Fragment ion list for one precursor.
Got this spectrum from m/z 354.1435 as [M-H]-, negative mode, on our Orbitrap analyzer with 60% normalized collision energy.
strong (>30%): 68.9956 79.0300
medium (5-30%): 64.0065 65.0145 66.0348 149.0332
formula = C17H20F3N3O2
smiles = COc1ccc(C(C)(C)C)cc1NC(=O)c1cc(C(F)(F)F)nn1C
